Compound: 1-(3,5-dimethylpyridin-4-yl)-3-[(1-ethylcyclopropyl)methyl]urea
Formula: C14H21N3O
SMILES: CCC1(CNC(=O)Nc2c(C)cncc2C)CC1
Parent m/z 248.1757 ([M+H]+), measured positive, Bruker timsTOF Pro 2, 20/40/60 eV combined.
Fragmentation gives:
80.0502 3 C5H6N+
107.0616 3 C6H7N2+
108.0686 3 C6H8N2+
122.0843 6 C7H10N2+
123.0923 100 C7H11N2+
124.0902 6
149.0714 9 C8H9N2O+
248.1762 5 C14H22N3O+
